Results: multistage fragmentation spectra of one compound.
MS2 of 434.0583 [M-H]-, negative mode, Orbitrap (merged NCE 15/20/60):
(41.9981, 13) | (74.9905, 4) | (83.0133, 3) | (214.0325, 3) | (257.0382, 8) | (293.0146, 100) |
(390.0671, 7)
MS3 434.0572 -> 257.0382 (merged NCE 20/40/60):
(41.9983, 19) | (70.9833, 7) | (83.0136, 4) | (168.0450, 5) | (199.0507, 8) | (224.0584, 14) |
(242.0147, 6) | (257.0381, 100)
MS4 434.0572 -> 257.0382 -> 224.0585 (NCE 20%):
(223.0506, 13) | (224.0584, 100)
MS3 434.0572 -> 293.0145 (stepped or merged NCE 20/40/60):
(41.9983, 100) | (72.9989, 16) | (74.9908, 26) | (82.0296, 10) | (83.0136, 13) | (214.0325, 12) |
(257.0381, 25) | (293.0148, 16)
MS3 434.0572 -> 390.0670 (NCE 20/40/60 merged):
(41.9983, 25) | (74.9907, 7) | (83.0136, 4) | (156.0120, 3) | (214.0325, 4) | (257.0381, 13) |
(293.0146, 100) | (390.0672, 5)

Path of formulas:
C19H17ClN3O5S- -(C6H7NO3)-> C13H10ClN2O2S-
C19H17ClN3O5S- -(CO2)-> C18H17ClN3O3S-
1. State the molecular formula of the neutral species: C19H18ClN3O5S
2. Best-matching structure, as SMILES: Cc1onc(-c2ccccc2Cl)c1C(=O)NC1C(=O)N2C1SC(C)(C)C2C(=O)O
3. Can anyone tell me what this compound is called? cloxacillin
